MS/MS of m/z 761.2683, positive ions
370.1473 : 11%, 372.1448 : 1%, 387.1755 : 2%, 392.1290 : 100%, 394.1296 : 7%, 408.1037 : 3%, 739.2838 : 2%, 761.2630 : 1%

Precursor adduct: [2M+Na]+. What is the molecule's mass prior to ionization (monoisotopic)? 369.1399. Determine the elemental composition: C21H23NO3S. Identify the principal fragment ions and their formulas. 392.1290 C21H23NNaO3S+. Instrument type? Bruker timsTOF Pro 2. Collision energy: 20 eV. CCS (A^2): 268.2.
